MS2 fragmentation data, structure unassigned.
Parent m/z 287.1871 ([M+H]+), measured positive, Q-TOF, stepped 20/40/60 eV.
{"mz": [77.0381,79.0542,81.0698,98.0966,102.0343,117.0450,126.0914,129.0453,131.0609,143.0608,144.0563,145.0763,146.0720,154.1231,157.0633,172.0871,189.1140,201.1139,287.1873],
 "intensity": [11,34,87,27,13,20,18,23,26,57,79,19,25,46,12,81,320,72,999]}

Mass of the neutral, [M+H]+ basis: 287.1871 - 1.0073 = 286.1798 Da
10 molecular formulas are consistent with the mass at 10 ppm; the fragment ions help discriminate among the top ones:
C16H22N4O +1.6 ppm, 98%
C13H23FN4O2 -2.4 ppm, 22%
C14H27N2O2P -4.2 ppm, 22%
C15H27ClN2O -4.8 ppm, 22%
C9H19FN10 +7.0 ppm, 65%
Fragment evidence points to C16H22N4O; deviation +1.6 ppm, 8 rings plus double bonds.
Main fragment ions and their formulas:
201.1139 C11H13N4+, loss of C5H10O
189.1140 C10H13N4+, loss of C6H10O
172.0871 C10H10N3+, loss of C6H13NO
144.0563 C8H6N3+, loss of C8H17NO
143.0608 C9H7N2+, loss of C7H16N2O
81.0698 C6H9+, loss of C10H14N4O
79.0542 C6H7+, loss of C10H16N4O
Assign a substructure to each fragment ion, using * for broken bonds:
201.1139 *C(*)Nc1nc(N(C)C)c2ccccc2n1
189.1140 *Nc1nc(N(C)C)c2ccccc2n1
172.0871 *c1nc(N(C)C)c2ccccc2n1
144.0563 *Nc1nc(*)c2ccccc2n1
What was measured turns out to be CN(C)c1nc(NC2CCCOCC2)nc2ccccc12, i.e. C16H22N4O.
